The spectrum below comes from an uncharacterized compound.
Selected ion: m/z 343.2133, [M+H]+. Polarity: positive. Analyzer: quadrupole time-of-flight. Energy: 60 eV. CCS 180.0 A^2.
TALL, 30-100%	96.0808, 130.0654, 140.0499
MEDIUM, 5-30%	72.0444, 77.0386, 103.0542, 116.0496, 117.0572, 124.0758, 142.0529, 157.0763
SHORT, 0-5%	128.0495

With [M+H]+ as the ion type, we get M = 343.2133 - 1.0073 = 342.2060.
Exam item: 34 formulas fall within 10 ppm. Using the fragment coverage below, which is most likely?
C10H28FN8O2P +1.0 ppm, 79%
C19H26N4O2 +1.3 ppm, 100%
C12H23FN10O +5.8 ppm, 78%
C15H22N10 +9.2 ppm, 95%
C14H24F2N8 -9.3 ppm, 73%
Fragment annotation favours C19H26N4O2, with a +1.3 ppm error and RDBE of 9.
Assigned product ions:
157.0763 C10H9N2+, loss of C9H18N2O2
142.0529 C9H6N2+, loss of C10H21N2O2
140.0499 C10H6N+, loss of C9H21N3O2
128.0495 C9H6N+, loss of C10H21N3O2
124.0758 C7H10NO+, loss of C12H17N3O
96.0808 C6H10N+, loss of C13H17N3O2
77.0386 C6H5+, loss of C13H22N4O2; phenyl
72.0444 C3H6NO+, loss of C16H21N3O
Portions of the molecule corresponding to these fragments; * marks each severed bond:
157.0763 *Cc1c[nH]nc1-c1ccccc1
142.0529 *c1c[nH]nc1-c1ccccc1
124.0758 *CN1CCCC(O)(C*)C1
77.0386 *c1ccccc1
Answer: 2-{3-hydroxy-1-[(3-phenyl-1H-pyrazol-4-yl)methyl]piperidin-3-yl}-N,N-dimethylacetamide; C19H26N4O2; CN(C)C(=O)CC1(O)CCCN(Cc2c[nH]nc2-c2ccccc2)C1
